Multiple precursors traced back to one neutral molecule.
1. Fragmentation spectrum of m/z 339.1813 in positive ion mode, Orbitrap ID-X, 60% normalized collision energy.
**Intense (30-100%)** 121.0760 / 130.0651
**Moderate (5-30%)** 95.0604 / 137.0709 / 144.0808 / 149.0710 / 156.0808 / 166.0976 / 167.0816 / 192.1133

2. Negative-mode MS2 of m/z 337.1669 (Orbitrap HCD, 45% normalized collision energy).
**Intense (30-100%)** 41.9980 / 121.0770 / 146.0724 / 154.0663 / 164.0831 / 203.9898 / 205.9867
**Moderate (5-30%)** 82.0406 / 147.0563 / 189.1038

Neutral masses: 338.1740 from 339.1813 as [M+H]+; 338.1742 from 337.1669 as [M-H]-.
Formula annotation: C19H22N4O2
Assign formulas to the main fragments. from the [M-H]- precursor, 164.0831 C8H10N3O-, 154.0663 C11H8N-, 146.0724 C8H8N3-, 121.0770 C7H9N2-, 41.9980 CNO-
SMILES: O=C(NC(CO)Cc1c[nH]c2ccccc12)C1CCc2nccn2C1
